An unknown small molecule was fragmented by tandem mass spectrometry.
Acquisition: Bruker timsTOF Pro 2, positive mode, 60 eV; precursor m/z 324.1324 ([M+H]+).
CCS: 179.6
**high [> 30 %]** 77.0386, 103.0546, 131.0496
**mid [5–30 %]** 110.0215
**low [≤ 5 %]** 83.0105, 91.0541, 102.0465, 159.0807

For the [M+H]+ case the neutral comes to 324.1324 - 1.0073 = 323.1251 Da.
There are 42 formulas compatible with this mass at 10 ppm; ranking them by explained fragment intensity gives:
C16H16F3N3O +1.8 ppm, 100%
C14H13N9O +2.5 ppm, 100%
C14H21N5S2 +4.0 ppm, 100%
C9H13F4N9 +6.6 ppm, 100%
While C16H16F3N3O and C14H13N9O explain an equal share of the peaks, the assignment goes to C16H16F3N3O (+1.8 ppm, RDBE 9).
Fragment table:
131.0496 C9H7O+, loss of C7H10F3N3
103.0546 C8H7+, loss of C8H10F3N3O
77.0386 C6H5+, loss of C10H12F3N3O; phenyl
Matched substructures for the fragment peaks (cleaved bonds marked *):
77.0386 *c1ccc(*)cc1
Solution: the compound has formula C16H16F3N3O and SMILES O=C(Nc1cnn(CC(F)(F)F)c1)c1ccc(C2CCC2)cc1.
